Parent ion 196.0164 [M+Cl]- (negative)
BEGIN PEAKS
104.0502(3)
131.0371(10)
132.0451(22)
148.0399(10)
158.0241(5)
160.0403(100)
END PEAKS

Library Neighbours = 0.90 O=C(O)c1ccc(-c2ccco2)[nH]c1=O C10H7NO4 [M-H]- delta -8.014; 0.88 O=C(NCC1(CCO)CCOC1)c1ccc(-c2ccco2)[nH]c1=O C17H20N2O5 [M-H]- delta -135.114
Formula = C9H7NO2
Class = Organoheterocyclic compounds > Indoles and derivatives > Hydroxyindoles
Smiles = O=Cc1c[nH]c2cccc(O)c12
Name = 4-hydroxy-1H-indole-3-carbaldehyde
Reported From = Arabidopsis thaliana
Instrument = Orbitrap ID-X
Collision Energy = merged NCE 20/30/60
